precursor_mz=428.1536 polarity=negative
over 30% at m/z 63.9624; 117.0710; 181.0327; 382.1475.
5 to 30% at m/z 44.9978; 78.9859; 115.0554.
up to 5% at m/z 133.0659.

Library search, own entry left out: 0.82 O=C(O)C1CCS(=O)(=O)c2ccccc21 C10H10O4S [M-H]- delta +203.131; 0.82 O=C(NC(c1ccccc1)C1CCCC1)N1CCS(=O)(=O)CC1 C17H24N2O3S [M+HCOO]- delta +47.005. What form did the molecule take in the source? [M+HCOO]-. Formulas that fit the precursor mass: C22H25NO3S (-0.3 ppm), C20H19F2N5O (-1.0 ppm), C14H27ClFN5O2S (-1.1 ppm), C11H25ClF3N5O4 (+1.8 ppm); 41 CHNOPSFCl formulas within 5 ppm. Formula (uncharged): C22H25NO3S. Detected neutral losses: CH2O2 (formic acid from the adduct) to 382.1475. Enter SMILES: Cc1cccc(C2(NC(=O)C3CCS(=O)(=O)c4ccccc43)CCCC2)c1. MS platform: Orbitrap ID-X, MSn scans merged into one pseudo-MS2. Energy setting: stepped or merged NCE 15/20/40/60.
